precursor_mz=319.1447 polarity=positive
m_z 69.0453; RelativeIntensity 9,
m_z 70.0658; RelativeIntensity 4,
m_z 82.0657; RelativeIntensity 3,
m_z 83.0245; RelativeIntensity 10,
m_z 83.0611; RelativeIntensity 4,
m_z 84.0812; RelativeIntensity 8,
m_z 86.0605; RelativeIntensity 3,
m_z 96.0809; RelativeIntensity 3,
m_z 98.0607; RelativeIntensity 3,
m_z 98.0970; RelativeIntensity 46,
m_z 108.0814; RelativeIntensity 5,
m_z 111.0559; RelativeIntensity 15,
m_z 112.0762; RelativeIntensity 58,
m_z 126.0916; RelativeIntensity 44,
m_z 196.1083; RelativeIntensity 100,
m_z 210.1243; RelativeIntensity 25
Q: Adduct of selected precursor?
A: [M+H]+
Q: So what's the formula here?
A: C12H22N4O4S
Q: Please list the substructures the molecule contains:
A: tertiary amine, sulfonamide, morpholine
Q: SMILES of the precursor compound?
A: Cc1noc(C2CN(CCS(=O)(=O)N(C)C)CC(C)O2)n1
Q: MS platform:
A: Bruker timsTOF Pro 2
Q: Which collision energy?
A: 40 eV
